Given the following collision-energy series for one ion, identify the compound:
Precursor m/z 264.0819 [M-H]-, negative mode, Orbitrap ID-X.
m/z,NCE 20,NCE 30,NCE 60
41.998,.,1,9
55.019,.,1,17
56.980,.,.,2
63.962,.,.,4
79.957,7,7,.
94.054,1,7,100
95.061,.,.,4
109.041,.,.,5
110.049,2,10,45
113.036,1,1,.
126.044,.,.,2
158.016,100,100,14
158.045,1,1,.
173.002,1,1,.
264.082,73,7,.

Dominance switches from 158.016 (C5H6N2O2S-) to 94.054 (C5H6N2-) across the collision energy range.
Fragments	158.016 C5H6N2O2S-, 94.054 C5H6N2-
Formula	C12H15N3O2S
Smiles	N(C)(c1ccccc1)S(=O)(=O)c1c(C)n[nH]c1C
